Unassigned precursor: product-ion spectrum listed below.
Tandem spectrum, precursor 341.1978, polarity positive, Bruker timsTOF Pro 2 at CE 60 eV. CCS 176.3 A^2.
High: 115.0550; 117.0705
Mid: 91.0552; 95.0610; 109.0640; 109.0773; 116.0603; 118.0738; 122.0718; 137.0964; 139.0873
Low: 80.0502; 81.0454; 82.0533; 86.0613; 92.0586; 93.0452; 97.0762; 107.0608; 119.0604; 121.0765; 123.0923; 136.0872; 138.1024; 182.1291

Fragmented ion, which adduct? [M+H]+
Empirical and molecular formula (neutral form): C19H24N4O2
Deduced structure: CCn1cc(C2CN(C(=O)NC3CCc4ccccc43)CCO2)cn1
